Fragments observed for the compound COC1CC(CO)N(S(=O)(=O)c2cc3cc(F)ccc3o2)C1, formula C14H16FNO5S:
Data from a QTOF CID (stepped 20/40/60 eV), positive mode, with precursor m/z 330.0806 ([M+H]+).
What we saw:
68.050	616	C4H6N+
80.050	244	C5H6N+
82.065	176	C5H8N+
95.028	232
99.069	350	C5H9NO+
107.030	785	C7H4F+
123.024	324
151.019	999
162.022	339	C5H8NO3S+
176.038	219
179.051	641
194.050	370	C6H12NO4S+
198.986	331	C8H4FO3S+
266.119	251
280.046	292	C13H11FNO3S+
298.055	387	C13H13FNO4S+
Collision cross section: 166.5
